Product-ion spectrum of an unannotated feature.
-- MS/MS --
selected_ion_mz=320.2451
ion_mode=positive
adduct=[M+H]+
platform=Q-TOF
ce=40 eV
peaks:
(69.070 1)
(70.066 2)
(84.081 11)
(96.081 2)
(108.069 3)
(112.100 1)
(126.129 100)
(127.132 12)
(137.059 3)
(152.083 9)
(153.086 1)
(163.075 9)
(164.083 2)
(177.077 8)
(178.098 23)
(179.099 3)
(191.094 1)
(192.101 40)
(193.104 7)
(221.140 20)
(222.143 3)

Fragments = 192.101 C9H12N4O+, 178.098 C9H12N3O+, 126.129 C8H16N+
Formula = C17H29N5O
Smiles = COc1cncc(N2CCN(CCN3CCC(C)CC3)CC2)n1
